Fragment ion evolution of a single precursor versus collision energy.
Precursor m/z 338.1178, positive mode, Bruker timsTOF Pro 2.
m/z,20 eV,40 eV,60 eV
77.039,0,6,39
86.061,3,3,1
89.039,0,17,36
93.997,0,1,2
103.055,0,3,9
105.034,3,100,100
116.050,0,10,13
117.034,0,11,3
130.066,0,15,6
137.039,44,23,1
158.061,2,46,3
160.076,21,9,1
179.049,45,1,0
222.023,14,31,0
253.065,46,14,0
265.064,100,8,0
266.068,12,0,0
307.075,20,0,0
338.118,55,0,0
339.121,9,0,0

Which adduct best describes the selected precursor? [M+H]+. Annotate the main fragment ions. 307.075 C14H15N2O4S+, 265.064 C12H13N2O3S+, 253.065 C11H13N2O3S+, 222.023 C10H8NO3S+, 160.076 C10H10NO+, 158.061 C10H8NO+, 130.066 C9H8N+, 116.050 C8H6N+. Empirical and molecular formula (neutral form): C15H19N3O4S. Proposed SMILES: Cc1nc(S(=O)(=O)N(C)CCC(=O)NC)c(-c2ccccc2)o1.
